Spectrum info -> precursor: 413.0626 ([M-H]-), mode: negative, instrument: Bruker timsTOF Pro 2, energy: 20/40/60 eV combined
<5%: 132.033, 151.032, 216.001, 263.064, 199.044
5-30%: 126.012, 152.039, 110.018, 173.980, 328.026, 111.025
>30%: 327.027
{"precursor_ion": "C17H15F2N2O6S-", "fragments": "327.027 C13H9F2N2O4S-, 132.033 C7H4N2O-, 111.025 C6H4FO-, 110.018 C6H3FO-", "formula": "C17H16F2N2O6S", "rdbe": "10", "smiles": "NC(=O)c1ccc(NS(=O)(=O)c2ccc(OCCCC(=O)O)c(F)c2)c(F)c1", "name": "4-{4-[(4-carbamoyl-2-fluorophenyl)sulfamoyl]-2-fluorophenoxy}butanoic acid"}
